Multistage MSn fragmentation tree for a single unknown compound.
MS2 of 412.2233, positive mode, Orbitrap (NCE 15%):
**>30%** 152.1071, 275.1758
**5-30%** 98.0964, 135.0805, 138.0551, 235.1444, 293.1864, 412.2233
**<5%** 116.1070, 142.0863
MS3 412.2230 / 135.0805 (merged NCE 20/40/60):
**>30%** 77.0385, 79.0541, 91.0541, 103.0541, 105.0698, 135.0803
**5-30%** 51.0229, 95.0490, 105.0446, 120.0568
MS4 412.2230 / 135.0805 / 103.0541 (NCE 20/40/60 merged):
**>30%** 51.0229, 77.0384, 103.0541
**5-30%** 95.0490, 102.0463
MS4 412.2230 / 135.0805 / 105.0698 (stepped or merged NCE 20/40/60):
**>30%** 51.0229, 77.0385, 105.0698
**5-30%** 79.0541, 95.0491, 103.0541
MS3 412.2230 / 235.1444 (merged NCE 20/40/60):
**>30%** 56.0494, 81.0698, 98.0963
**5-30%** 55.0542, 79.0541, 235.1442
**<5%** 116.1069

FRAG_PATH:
C23H30N3O4+, minus C14H19N3O3 gives C9H11O+, minus CH4O gives C8H7+
C23H30N3O4+, minus C14H19N3O3 gives C9H11O+, minus CH2O gives C8H9+
C23H30N3O4+, minus C10H11NO2 gives C13H19N2O2+
Adduct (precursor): [M+H]+
Elemental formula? C23H29N3O4
Proposed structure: COc1ccc(CCNC(=O)NC2CCCC(OC(=O)Nc3ccccc3)C2)cc1
